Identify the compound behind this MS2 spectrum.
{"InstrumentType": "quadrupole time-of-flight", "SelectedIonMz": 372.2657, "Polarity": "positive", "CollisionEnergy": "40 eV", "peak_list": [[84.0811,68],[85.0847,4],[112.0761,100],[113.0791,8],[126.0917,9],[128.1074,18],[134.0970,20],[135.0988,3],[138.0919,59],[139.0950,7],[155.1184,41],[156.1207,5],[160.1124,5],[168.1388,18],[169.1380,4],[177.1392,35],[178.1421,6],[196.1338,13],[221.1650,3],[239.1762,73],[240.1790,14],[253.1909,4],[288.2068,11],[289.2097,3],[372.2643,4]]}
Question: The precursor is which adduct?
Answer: [M+H]+
Question: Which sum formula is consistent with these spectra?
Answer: C22H33N3O2
Question: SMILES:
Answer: CCC(C)C(=O)N1CCCC(C(=O)N2CCN(C)CC2c2ccccc2)C1
